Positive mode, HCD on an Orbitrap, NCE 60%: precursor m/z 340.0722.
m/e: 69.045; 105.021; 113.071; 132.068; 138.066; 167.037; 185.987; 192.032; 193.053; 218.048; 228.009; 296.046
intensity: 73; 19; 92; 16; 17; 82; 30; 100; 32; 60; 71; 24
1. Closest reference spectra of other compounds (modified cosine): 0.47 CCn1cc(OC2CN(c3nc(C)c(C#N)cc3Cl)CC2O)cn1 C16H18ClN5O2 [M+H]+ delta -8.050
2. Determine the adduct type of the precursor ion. [M+H]+
3. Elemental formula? C14H15Cl2N5O
4. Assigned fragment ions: 296.046 C12H12Cl2N5+
5. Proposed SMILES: Cc1ccc(Nc2nc(Cl)nc(N3CCOCC3)n2)cc1Cl
